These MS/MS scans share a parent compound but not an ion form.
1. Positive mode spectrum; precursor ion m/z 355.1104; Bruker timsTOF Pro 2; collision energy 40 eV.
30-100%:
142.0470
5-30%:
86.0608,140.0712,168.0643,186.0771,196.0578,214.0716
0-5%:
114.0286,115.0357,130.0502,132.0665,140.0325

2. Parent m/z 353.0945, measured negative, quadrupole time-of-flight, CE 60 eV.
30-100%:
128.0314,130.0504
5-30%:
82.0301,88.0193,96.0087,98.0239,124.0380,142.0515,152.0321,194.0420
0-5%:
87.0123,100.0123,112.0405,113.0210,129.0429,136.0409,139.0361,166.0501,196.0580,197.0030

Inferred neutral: 354.1031 from 355.1104 as [M+H]+; 354.1018 from 353.0945 as [M-H]-
Question: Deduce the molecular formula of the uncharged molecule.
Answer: C16H16F2N2O5
Question: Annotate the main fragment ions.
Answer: from the [M-H]- precursor, 130.0504 C5H8NO3-; 128.0314 C6H4F2N-; 98.0239 C4H4NO2-; 88.0193 C6H2N-; 82.0301 C4H4NO-
Question: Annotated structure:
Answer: O=C(O)C1CN(C(=O)C2CC(=O)N(c3cc(F)cc(F)c3)C2)CCO1
Question: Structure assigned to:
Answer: 4-[1-(3,5-difluorophenyl)-5-oxopyrrolidine-3-carbonyl]morpholine-2-carboxylic acid
